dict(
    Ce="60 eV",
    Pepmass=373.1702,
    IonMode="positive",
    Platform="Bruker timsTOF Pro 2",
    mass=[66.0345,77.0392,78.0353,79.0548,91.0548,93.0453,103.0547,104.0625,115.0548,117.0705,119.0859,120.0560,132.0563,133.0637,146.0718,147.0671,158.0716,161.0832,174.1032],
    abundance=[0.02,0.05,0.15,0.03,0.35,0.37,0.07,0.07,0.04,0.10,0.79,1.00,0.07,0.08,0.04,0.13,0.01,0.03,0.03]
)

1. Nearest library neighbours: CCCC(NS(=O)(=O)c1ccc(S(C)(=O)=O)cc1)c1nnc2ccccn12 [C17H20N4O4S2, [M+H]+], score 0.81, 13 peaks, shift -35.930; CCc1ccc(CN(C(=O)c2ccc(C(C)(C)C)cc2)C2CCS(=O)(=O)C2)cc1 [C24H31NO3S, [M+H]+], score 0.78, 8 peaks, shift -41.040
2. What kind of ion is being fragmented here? [M+H]+
3. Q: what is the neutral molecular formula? C19H24N4O2S
4. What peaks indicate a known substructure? 77.0392 = phenyl
5. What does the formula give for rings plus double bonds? 10
6. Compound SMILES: CCCC(NS(=O)(=O)c1c(C)cc(C)cc1C)c1nnc2ccccn12
